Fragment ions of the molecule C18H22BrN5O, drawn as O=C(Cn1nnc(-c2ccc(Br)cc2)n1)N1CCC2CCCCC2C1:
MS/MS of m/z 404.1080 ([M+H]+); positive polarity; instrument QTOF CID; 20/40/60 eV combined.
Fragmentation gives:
> 30 %: [81.070, 138.128, 152.144, 180.138, 404.108]
5–30 %: [166.123, 376.102]
CCS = 198.1
